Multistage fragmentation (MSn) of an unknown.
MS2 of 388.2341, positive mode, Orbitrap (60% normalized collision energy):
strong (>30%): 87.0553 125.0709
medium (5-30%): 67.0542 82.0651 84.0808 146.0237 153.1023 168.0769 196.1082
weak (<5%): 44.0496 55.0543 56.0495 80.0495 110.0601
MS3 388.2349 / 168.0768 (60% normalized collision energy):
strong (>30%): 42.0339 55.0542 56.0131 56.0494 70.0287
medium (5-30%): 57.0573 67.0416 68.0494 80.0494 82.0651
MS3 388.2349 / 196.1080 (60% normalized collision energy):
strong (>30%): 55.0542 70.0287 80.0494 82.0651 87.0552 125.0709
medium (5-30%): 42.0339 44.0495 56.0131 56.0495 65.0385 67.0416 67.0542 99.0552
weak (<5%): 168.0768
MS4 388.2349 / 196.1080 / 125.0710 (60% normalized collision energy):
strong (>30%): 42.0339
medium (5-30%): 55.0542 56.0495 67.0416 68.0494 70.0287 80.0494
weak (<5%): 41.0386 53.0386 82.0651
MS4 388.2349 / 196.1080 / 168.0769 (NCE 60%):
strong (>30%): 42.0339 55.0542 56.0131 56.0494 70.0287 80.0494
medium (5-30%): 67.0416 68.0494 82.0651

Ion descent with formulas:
C20H30N5O3+, minus C13H20N2O gives C7H10N3O2+
C20H30N5O3+, minus C11H16N2O gives C9H14N3O2+, minus C3H5NO gives C6H9N2O+
C20H30N5O3+, minus C11H16N2O gives C9H14N3O2+, minus C2H4 gives C7H10N3O2+
Q: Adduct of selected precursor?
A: [M+H]+
Q: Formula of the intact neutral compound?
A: C20H29N5O3
Q: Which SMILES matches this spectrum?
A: N(C(=O)N1CCC(N2CCNC2=O)CC1)c1cccc(C(=O)NC(C)(C)C)c1
